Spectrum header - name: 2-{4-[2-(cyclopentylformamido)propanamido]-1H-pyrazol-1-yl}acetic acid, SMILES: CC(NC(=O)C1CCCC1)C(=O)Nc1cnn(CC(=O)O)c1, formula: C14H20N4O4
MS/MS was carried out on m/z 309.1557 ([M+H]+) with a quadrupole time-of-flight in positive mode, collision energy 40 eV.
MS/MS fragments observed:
{"masses": [69.0701, 142.0615, 96.0559, 122.0709, 97.0649, 168.0769, 140.1083, 95.0604, 152.0479, 81.0442, 85.0876],
 "heights": [100, 82, 73, 34, 30, 24, 4, 3, 3, 2, 2]}
Ion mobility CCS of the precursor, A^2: 181.5
